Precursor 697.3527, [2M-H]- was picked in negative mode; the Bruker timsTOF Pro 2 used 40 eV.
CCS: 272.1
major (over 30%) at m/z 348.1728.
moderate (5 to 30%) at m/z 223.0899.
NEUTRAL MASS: 349.1802
FORMULA: C18H24FN3O3
RDBE: 8
